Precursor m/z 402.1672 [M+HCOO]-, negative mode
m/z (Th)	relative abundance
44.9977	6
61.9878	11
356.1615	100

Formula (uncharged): C19H23N3O4
Write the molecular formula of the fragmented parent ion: C20H24N3O6-
What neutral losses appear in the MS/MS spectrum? CH2O2 (formic acid from the adduct) to 356.1615
Rings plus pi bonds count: 10
Which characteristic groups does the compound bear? carboxylic acid, amide, methoxy, benzene ring, pyrazole
Top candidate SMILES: COc1ccccc1-c1nn(C)cc1C(=O)NC1CCC(C(=O)O)CC1
Identified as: 4-[3-(2-methoxyphenyl)-1-methyl-1H-pyrazole-4-amido]cyclohexane-1-carboxylic acid
Instrument: Orbitrap ID-X
Which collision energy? 20% (normalized)
